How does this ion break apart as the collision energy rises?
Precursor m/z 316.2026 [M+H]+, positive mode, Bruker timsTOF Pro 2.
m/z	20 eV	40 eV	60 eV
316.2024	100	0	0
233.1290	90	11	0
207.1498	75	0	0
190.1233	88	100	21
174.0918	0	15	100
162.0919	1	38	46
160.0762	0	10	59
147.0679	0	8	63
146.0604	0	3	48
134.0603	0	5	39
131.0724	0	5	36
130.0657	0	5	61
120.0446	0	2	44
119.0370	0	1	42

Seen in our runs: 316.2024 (C18H26N3O2+) tops the low-energy scan, 174.0918 (C11H12NO+) tops the high-energy scan.
fragments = 233.1290 C13H17N2O2+; 207.1498 C12H19N2O+; 190.1233 C12H16NO+; 174.0918 C11H12NO+; 162.0919 C10H12NO+; 160.0762 C10H10NO+; 147.0679 C9H9NO+; 146.0604 C9H8NO+
formula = C18H25N3O2
smiles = COc1ccccc1N1CCCC(NC(=O)NC2CC=CC2)C1
name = 3-(cyclopent-3-en-1-yl)-1-[1-(2-methoxyphenyl)piperidin-3-yl]urea
